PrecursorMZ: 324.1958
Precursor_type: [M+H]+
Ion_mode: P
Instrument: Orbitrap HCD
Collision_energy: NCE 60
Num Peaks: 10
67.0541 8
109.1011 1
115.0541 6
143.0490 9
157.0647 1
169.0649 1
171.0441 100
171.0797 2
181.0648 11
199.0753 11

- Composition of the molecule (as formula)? C21H25NO2
- Resolved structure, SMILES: CCOc1ccc2ccccc2c1C(=O)NCCC1=CCCCC1
